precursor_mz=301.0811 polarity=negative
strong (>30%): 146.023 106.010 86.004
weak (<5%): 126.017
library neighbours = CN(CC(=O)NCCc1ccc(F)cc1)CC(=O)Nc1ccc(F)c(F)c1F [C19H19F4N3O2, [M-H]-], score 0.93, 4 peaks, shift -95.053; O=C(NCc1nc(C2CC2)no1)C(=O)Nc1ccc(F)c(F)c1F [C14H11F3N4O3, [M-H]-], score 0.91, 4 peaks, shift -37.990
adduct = [M-H]-
formula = C13H13F3N2O3
precursor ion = C13H12F3N2O3-
fragments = 146.023 C6H3F3N-, 106.010 C6HFN-
groups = amide, benzene ring, aryl fluoride
smiles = c1(NC(=O)C(=O)NC2CCOCC2)cc(F)c(F)c(F)c1
instrument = Bruker timsTOF Pro 2
collision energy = 60 eV
ccs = 168.2
